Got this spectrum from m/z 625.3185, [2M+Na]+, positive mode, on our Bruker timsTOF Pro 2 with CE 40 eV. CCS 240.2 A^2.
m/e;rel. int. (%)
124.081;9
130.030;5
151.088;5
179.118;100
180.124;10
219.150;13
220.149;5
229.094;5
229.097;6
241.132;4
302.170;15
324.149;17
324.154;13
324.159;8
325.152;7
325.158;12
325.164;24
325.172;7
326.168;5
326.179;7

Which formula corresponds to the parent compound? C14H19N7O. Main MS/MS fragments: 324.154 C14H19N7NaO+; 179.118 C10H15N2O+; 151.088 C8H11N2O+. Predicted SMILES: O=C(NCC1CC1)C1CCCN(c2ccc3nnnn3n2)C1.
